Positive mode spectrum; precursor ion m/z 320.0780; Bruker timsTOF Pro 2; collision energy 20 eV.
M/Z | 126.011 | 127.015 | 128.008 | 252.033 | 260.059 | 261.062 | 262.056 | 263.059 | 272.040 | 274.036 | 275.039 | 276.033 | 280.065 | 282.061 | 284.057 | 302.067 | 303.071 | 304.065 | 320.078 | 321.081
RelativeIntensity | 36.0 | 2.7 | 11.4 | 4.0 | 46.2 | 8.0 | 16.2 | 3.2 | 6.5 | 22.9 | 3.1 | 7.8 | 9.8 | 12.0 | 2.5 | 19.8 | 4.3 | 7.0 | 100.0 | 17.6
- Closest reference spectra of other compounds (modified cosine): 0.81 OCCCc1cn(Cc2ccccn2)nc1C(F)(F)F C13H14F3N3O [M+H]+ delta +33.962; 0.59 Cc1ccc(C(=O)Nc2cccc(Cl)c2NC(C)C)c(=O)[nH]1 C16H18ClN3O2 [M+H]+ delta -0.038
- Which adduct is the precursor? [M+H]+
- Formula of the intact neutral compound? C13H13ClF3N3O
- Write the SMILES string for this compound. C(O)CCc1cn(Cc2ccc(Cl)cn2)nc1C(F)(F)F
